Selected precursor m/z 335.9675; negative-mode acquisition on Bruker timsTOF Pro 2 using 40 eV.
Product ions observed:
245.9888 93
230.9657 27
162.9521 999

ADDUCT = [M-H]-
CANDIDATE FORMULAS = C9H5ClFN3O8 (-0.4 ppm), C12H10Cl2FNO3S (+1.6 ppm), C11H4N3O8P (+3.5 ppm), C9H8ClN3O7S (-7.0 ppm), C7H8Cl2F3N5OS (-9.2 ppm); 88 CHNOPSFCl formulas within 10 ppm
FORMULA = C12H10Cl2FNO3S
SMILES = O=C(NC1(C(=O)O)CCSC1)c1cc(F)c(Cl)cc1Cl
